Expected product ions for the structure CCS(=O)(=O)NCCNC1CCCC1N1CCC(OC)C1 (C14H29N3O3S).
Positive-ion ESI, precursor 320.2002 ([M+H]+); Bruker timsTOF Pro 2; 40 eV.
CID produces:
Mid-size peaks (5–30 %) at m/z 67.0543,84.0807,96.0810,97.0890,100.0763,108.0805,140.1077,153.0696.
Big peaks (> 30 %) at m/z 136.0432,136.1125,168.1387,219.1163.
Collision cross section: 168.2
